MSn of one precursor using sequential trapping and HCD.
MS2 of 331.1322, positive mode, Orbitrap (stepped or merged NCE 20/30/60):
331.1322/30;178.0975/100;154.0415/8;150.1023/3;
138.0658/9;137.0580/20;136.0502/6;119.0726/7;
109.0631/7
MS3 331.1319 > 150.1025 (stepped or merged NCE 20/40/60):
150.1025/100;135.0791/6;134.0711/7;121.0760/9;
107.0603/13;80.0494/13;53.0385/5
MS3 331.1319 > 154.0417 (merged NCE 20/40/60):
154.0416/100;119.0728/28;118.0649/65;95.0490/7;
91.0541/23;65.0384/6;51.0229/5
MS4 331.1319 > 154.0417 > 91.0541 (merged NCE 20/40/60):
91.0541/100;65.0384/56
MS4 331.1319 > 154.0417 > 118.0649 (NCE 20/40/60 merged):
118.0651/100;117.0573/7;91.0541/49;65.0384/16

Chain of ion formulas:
C17H20ClN4O+ -(C9H8ClNO)-> C8H12N3+
C17H20ClN4O+ -(C9H11N3O)-> C8H9ClN+ -(ClH)-> C8H8N+
Determine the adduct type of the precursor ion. [M+H]+. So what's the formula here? C17H19ClN4O. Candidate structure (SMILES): O=c1c(N2CCN(c3ccccc3Cl)CC2)nccn1C1CC1. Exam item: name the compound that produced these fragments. 3-[4-(2-chlorophenyl)piperazin-1-yl]-1-cyclopropyl-1,2-dihydropyrazin-2-one.
